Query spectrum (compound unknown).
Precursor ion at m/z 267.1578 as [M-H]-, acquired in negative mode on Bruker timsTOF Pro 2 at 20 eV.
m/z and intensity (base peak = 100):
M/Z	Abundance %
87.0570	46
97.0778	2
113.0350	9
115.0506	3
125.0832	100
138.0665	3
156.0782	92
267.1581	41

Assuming [M-H]-, subtracting the adduct gives 267.1578 + 1.0073 = 268.1651 Da for the neutral.
Exam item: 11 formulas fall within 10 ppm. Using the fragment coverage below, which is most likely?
C13H23F3O2 +0.2 ppm, 37%
C11H20N6O2 +1.1 ppm, 100%
C15H24O4 -8.9 ppm, 36%
m/z 125.0832 unexplained by C13H23F3O2; explained by C11H20N6O2 as C5H9N4-.
Of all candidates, C11H20N6O2 explains the product ions best (+1.1 ppm, RDBE 5).
Key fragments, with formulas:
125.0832 C5H9N4-, loss of C6H10N2O2
115.0506 C4H7N2O2-, loss of C7H12N4
113.0350 C4H5N2O2-, loss of C7H14N4
87.0570 C3H7N2O-, loss of C8H12N4O
Name: 2-(5-tert-butyl-1H-1,2,3,4-tetrazol-1-yl)-N-[(1S)-1-carbamoylethyl]propanamide; Formula: C11H20N6O2; SMILES: CC(NC(=O)C(C)n1nnnc1C(C)(C)C)C(N)=O
